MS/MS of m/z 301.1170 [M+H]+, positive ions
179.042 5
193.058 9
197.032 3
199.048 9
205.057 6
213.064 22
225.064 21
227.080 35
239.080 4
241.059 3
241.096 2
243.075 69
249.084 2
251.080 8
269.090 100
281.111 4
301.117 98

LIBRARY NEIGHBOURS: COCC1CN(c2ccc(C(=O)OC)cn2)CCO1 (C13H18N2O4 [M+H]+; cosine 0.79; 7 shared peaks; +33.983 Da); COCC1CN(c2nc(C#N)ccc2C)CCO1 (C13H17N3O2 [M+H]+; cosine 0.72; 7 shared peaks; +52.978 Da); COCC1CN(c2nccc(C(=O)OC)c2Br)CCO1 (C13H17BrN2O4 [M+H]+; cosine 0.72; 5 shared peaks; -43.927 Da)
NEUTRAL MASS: 300.1086
CANDIDATE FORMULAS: C11H17ClN6O2 (-1.4 ppm), C14H15F3N2O2 (+3.9 ppm), C13H26Cl2OS (+5.3 ppm), C16H22ClFS (-5.8 ppm), C14H21O5P (-9.8 ppm); 45 CHNOPSFCl formulas within 10 ppm
FORMULA: C14H15F3N2O2
FRAGMENTS: 269.090 C13H12F3N2O+, 243.075 C11H10F3N2O+, 227.080 C11H10F3N2+
RDBE: 7
SMILES: COCC1CN(c2cc(C#N)ccc2C(F)(F)F)CCO1
INSTRUMENT: Bruker timsTOF Pro 2
COLLISION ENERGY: 20 eV
CCS: 163.8
